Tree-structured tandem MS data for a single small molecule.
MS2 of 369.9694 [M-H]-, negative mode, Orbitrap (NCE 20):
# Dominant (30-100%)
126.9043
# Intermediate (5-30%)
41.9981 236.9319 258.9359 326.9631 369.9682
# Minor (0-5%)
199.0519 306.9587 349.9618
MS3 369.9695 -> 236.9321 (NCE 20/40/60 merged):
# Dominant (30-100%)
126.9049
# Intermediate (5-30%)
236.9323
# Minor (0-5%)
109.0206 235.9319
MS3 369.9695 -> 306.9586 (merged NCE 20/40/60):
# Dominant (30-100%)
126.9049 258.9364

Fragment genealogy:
C9H10FIN3O4- -(C4H7NO4)-> C5H3FIN2-
C9H10FIN3O4- -(CH2FNO)-> C8H8IN2O3-
{"formula": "C9H11FIN3O4", "smiles": "Nc1nc(=O)n(C2OC(CO)C(O)C2F)cc1I", "name": "Fiacitabine"}
